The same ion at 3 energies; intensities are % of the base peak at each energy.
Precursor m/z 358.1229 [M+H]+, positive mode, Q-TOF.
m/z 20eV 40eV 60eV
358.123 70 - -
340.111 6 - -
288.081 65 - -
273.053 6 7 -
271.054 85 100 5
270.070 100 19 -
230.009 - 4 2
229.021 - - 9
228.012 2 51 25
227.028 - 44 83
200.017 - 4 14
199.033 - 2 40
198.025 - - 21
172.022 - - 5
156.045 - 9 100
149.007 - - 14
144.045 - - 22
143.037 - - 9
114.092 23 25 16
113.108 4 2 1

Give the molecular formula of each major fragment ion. 288.081 C14H14N3O2S+, 271.054 C14H11N2O2S+, 270.070 C14H12N3OS+, 228.012 C12H6NO2S+, 227.028 C12H7N2OS+, 200.017 C11H6NOS+, 199.033 C11H7N2S+, 198.025 C11H6N2S+
Formula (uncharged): C18H19N3O3S
Which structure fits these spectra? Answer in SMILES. CC(C)C(=O)NCCNC(=O)c1csc(-c2cc3ccccc3o2)n1
